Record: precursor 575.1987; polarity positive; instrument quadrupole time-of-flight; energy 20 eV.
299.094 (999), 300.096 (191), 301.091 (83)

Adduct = [2M+Na]+
Formula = C13H16N4OS
